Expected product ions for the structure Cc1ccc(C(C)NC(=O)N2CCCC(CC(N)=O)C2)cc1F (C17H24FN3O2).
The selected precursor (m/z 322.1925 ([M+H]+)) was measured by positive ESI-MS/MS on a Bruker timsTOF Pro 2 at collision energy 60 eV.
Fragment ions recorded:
79.055:0.152
80.051:0.175
81.034:0.062
81.071:0.267 C6H9+
82.067:0.109 C5H8N+
83.050:0.147 C5H7O+
83.073:0.055 C5H9N+
84.082:0.206 C5H10N+
91.055:0.484
96.082:0.082 C6H10N+
98.097:0.066 C6H12N+
108.081:0.233
109.045:0.152 C7H6F+
109.065:0.141 C7H9O+
115.055:0.819
117.070:0.356 C9H9+
124.076:0.103 C7H10NO+
126.092:1.000 C7H12NO+
135.061:0.108 C9H8F+
137.076:0.307 C9H10F+
CCS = 176.7
